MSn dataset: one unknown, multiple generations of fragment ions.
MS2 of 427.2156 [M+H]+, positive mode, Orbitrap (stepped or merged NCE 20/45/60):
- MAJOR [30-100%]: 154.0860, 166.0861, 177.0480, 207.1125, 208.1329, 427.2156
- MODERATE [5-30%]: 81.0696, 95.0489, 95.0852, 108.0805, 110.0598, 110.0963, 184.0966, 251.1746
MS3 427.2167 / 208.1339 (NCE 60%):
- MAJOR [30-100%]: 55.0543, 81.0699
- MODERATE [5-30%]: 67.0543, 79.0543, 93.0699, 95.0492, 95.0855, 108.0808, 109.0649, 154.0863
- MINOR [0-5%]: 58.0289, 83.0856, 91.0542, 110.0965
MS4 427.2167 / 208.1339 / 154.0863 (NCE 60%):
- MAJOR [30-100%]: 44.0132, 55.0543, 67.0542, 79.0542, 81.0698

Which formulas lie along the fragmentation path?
C23H31N4O2S+, minus C11H13N3S gives C12H18NO2+, minus C4H6 gives C8H12NO2+
1. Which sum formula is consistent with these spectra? C23H30N4O2S
2. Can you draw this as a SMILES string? N1(c2nsc3ccccc23)CCN(CCCCN2C(=O)C3CCCCC3C2=O)CC1
3. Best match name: Perospirone
